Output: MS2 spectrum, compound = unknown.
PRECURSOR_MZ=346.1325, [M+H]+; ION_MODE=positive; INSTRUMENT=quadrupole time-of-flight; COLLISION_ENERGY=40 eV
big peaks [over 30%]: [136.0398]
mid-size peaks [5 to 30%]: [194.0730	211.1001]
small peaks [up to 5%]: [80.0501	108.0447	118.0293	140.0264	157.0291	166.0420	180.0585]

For [M+H]+ the neutral molecule weighs 346.1325 - 1.0073 = 345.1252.
Of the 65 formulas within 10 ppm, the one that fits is C18H20ClN3O2 (+2.4 ppm, RDBE 10).
Identify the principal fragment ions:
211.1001 C11H16ClN2+, loss of C7H5NO2
194.0730 C11H13ClN+, loss of C7H8N2O2
136.0398 C7H6NO2+, loss of C11H15ClN2
108.0447 C6H6NO+, loss of C12H15ClN2O
The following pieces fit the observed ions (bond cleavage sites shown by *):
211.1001 *NCC1CCN(c2ccc(Cl)cc2)C1
194.0730 *CC1CCN(c2ccc(Cl)cc2)C1
136.0398 *C(=O)c1c[nH]c(=O)cc1C
108.0447 *c1c[nH]c(=O)cc1C
Annotation: Cc1cc(=O)[nH]cc1C(=O)NCC1CCN(c2ccc(Cl)cc2)C1, C18H20ClN3O2
